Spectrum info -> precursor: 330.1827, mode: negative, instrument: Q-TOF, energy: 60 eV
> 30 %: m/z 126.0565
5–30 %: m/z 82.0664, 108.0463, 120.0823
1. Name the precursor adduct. [M-H]-
2. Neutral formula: C18H25N3O3
3. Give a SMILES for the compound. Cc1cccc(N2CCN(C(=O)CN3CCCC3C(=O)O)CC2)c1
